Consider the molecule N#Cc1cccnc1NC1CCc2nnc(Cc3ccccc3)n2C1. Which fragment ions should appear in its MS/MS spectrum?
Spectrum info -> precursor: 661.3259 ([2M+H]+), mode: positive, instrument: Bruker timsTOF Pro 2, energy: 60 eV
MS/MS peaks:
strong (>30%): 331.1668 212.1188
medium (5-30%): 134.0714
weak (<5%): 186.1030
Ion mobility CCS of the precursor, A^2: 245.3
